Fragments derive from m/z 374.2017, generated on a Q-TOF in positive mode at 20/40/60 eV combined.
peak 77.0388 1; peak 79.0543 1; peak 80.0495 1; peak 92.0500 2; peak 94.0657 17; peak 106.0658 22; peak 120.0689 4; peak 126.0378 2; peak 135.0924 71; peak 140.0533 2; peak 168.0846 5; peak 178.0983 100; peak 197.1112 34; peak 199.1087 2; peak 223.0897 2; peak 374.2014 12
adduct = [M+H]+
formula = C19H27N5OS
fragments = 197.1112 C10H17N2S+, 178.0983 C9H12N3O+, 168.0846 C9H14NS+, 135.0924 C8H11N2+, 120.0689 C7H8N2+, 106.0658 C7H8N+, 94.0657 C6H8N+
name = N-{[6-(dimethylamino)pyridin-2-yl]methyl}-3-(4-ethyl-1,3-thiazol-2-yl)piperidine-1-carboxamide
smiles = CCc1csc(C2CCCN(C(=O)NCc3cccc(N(C)C)n3)C2)n1
